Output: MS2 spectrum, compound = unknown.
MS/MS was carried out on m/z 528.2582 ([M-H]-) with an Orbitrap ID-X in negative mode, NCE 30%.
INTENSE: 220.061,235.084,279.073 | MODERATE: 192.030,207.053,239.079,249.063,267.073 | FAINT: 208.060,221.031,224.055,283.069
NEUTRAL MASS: 529.2676
PRECURSOR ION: C29H38NO8-
FORMULA: C29H39NO8
RDBE: 11
GROUPS: carboxylic acid, lactam, phenol, methoxy, benzene ring, prenyl
SMILES: COc1cc2c(c(O)c1OCC=C(C)CCC=C(C)CCC=C(C)C)CN(C(CCC(=O)O)C(=O)O)C2=O
